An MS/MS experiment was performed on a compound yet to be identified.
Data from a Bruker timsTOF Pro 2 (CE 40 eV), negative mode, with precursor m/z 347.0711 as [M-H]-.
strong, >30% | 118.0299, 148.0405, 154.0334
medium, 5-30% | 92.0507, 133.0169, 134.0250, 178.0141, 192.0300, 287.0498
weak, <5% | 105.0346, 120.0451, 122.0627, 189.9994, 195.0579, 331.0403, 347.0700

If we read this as [M-H]-, the neutral should be 347.0711 + 1.0073 = 348.0784 Da.
Exam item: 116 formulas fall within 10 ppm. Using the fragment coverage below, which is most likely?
C14H10F2N6O3 +0.4 ppm, 100%
C15H14FN4O3P -1.1 ppm, 100%
C16H16N2O5S +1.1 ppm, 100%
C11H11F3N6O4 -2.9 ppm, 100%
Tie-break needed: C16H16N2O5S = C14H10F2N6O3 on fragment coverage. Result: C16H16N2O5S (+1.1 ppm, RDBE 10).
Product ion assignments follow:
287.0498 C14H11N2O3S-, loss of C2H4O2
178.0141 C8H4NO4-, loss of C8H11NOS
154.0334 C7H8NOS-, loss of C9H7NO4
148.0405 C8H6NO2-, loss of C8H9NO3S
134.0250 C7H4NO2-, loss of C9H11NO3S
133.0169 C7H3NO2-, loss of C9H12NO3S
118.0299 C7H4NO-, loss of C9H11NO4S
We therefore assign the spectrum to C1COC(c2ncc(C(=O)Nc3ccc(C(=O)O)c(OC)c3)s2)C1, a compound of formula C16H16N2O5S.
Be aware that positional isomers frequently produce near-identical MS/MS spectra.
